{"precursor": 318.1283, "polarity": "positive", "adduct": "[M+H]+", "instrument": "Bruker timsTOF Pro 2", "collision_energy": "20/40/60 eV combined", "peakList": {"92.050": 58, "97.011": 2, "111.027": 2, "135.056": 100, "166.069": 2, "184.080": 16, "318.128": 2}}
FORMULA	C16H19N3O2S
SMILES	CC1CN(C(=O)NCc2ccccn2)CC(c2ccsc2)O1
